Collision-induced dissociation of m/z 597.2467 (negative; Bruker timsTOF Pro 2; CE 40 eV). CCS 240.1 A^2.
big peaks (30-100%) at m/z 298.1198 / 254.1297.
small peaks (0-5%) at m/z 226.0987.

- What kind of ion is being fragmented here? [2M-H]-
- Molecular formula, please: C16H17N3O3
- What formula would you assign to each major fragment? 298.1198 C16H16N3O3-; 254.1297 C15H16N3O-
- Predicted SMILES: O=C(O)c1cccc(C(=O)Nc2ccnn2CC2CCC2)c1
